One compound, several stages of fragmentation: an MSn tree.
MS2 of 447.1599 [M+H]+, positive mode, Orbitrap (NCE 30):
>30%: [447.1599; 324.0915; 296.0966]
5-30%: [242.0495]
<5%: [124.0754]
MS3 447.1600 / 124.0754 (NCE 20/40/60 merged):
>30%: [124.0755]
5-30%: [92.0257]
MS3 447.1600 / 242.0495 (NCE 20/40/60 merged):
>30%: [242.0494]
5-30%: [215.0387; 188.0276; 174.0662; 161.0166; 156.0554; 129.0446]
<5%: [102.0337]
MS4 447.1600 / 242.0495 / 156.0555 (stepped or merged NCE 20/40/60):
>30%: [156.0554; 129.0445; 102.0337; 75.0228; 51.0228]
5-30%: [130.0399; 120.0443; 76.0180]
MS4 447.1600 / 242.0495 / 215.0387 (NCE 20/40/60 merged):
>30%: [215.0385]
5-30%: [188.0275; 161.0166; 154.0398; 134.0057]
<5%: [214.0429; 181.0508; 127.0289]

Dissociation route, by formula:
C23H23N6O2S+, minus C16H13N5OS gives C7H10NO+
C23H23N6O2S+, minus C12H15NO2 gives C11H8N5S+, minus CHN gives C10H7N4S+
{"formula": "C23H22N6O2S", "name": "N-(3-METHOXYPHENYL)-1-[5-(PYRIMIDIN-5-YL)-[1,3]THIAZOLO[5,4-B]PYRIDIN-2-YL]PIPERIDINE-4-CARBOXAMIDE", "smiles": "COc1cccc(NC(=O)C2CCN(c3nc4ccc(-c5cncnc5)nc4s3)CC2)c1"}
